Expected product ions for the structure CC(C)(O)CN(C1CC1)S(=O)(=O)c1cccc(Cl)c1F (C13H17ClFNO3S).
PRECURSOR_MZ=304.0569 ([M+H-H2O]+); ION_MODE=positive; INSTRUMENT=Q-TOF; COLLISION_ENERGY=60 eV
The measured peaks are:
mz,rel_int,ion
67.0423,120,C4H5N+
68.0500,212,C4H6N+
74.0158,90,
80.0502,118,
82.0657,999,C5H8N+
93.0139,62,C6H2F+
94.0656,136,C6H8N+
96.0816,150,C6H10N+
108.0818,60,
108.9845,437,C6H2Cl+
128.9907,431,C6H3ClF+
156.9970,81,
CCS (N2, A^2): 157.7
